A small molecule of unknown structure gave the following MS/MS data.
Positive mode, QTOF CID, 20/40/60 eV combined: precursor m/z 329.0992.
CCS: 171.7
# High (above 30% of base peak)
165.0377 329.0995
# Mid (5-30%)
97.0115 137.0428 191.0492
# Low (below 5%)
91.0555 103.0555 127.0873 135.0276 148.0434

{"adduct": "[M+H]+", "formula": "C14H20N2O3S2", "smiles": "NS(=O)(=O)CC1CCN(C(=O)c2csc3c2CCCC3)C1"}
